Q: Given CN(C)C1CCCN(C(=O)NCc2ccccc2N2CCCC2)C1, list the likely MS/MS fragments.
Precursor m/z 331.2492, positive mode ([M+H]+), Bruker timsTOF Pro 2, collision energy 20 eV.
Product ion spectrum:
1) mz:129.1391 int:17 [C7H17N2+]
2) mz:148.1127 int:3 [C10H14N+]
3) mz:155.1185 int:4 [C8H15N2O+]
4) mz:160.1124 int:23 [C11H14N+]
5) mz:184.1450 int:7 [C9H18N3O+]
6) mz:203.1185 int:100 [C12H15N2O+]
7) mz:331.2503 int:20 [C19H31N4O+]
